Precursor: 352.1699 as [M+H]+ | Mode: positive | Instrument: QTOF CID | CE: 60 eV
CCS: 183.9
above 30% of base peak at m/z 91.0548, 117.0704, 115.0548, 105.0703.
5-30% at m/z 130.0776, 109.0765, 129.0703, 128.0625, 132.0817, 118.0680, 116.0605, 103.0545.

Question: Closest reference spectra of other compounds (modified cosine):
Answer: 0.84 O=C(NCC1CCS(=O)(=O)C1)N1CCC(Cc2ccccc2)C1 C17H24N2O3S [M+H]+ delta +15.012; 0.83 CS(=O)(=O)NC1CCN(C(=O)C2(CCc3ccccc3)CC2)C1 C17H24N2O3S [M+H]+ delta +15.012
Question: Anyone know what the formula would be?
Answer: C17H25N3O3S
Question: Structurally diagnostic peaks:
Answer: 91.0548 = benzyl/tropylium
Question: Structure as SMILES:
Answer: c1ccccc1C(CNS(=O)(=O)c1cn(CC)c(C)n1)CC(C)O
Question: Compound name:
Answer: 1-ethyl-N-(4-hydroxy-2-phenylpentyl)-2-methyl-1H-imidazole-4-sulfonamide
